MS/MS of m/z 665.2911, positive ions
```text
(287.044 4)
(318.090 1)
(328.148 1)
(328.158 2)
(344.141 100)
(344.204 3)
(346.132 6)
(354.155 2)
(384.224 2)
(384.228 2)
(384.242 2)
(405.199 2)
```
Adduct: [2M+Na]+
Formula: C16H23N3O2S
Instrument: Bruker timsTOF Pro 2
Collision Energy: 20/40/60 eV combined
Ccs: 255.7
